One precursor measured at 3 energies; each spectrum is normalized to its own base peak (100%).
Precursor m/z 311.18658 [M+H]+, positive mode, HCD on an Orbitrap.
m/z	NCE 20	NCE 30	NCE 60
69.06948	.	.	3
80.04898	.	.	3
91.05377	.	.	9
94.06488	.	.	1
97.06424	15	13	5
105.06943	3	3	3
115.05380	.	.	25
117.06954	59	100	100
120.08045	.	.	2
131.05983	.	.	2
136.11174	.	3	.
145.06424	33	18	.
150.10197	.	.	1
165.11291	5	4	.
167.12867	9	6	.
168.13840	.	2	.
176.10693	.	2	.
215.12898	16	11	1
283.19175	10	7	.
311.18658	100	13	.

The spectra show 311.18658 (C18H23N4O+) as the strongest signal at low energy, with 117.06954 (C9H9+) taking its place at high energy.
1. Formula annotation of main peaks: 283.19175 C17H23N4+, 215.12898 C12H15N4+, 145.06424 C10H9O+, 117.06954 C9H9+, 115.05380 C9H7+, 97.06424 C6H9O+
2. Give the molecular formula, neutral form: C18H22N4O
3. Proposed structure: Cc1nc(C2CCN(C(=O)C3(c4ccccc4)CC3)CC2)n[nH]1
